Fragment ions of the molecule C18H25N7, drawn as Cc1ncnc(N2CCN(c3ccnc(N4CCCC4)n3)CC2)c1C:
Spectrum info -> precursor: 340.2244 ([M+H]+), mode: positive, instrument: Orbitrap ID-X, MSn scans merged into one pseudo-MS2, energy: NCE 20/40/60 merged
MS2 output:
Tall: m/z 340.2244 [C18H26N7+] 150.1025 [C8H12N3+]
Medium: m/z 191.1291 [C10H15N4+] 176.1183 [C10H14N3+] 66.0337 [C4H4N+] 217.1449 [C12H17N4+] 53.0385 [C4H5+] 80.0494
Short: m/z 44.0495 [C2H6N+] 149.0821 [C7H9N4+] 148.0869 [C8H10N3+] 106.0399 [C5H4N3+]
